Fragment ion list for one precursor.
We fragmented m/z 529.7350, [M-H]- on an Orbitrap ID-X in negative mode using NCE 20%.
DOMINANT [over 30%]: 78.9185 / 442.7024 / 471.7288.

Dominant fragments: 471.7288 C9H6Br4N3-, 442.7024 C8H3Br4N2-, 78.9185 Br-
Note: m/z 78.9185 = Br-
Formula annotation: C11H9Br4N3O2
How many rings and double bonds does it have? 7
Assign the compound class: Carboxylic acids and derivatives / Amino acids, peptides, and analogues
Canonical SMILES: n1(CC(=O)O)c(N(C)C)nc2c(Br)c(Br)c(Br)c(Br)c21
What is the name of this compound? TMCB
